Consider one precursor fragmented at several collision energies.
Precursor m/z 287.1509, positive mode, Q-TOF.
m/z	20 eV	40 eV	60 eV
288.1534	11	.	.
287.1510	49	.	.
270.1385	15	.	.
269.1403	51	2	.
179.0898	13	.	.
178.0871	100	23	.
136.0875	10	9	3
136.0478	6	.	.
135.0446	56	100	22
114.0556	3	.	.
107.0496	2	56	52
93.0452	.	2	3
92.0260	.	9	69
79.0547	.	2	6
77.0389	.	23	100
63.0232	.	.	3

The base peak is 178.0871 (C10H12NO2+) when the collision energy is low and 77.0389 (C6H5+) when it is high.
adduct	[M+H]+
fragments	269.1403 C15H17N4O+, 178.0871 C10H12NO2+, 135.0446 C8H7O2+, 107.0496 C7H7O+, 92.0260 C4H2N3+, 77.0389 C6H5+
formula	C15H18N4O2
smiles	c1(OC)cccc(C(=O)NCCNc2cncc(C)n2)c1
